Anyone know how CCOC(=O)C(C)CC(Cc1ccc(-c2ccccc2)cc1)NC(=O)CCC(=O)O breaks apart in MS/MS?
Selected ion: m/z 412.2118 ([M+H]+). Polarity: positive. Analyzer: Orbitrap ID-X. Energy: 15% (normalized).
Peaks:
BIG PEAKS [>30%] | 266.1537 [C18H20NO+]
MID-SIZE PEAKS [5-30%] | 348.1595 [C22H22NO3+] / 366.1698 [C22H24NO4+] / 412.2122 [C24H30NO5+]
SMALL PEAKS [<5%] | 295.1695 [C20H23O2+] / 249.1274 [C18H17O+]
